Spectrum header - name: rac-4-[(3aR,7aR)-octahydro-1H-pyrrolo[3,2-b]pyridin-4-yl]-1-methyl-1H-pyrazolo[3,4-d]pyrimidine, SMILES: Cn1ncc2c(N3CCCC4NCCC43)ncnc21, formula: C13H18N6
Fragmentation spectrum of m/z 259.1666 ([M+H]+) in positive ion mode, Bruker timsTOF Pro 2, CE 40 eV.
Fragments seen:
MZ	I(rel)
82.066	12
110.097	48
133.052	11
149.083	15
150.079	18
161.084	22
162.079	38
175.099	16
187.096	18
202.110	73
203.107	18
214.110	67
226.110	11
230.141	100
231.138	23
242.140	28
Ion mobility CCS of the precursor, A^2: 156.9
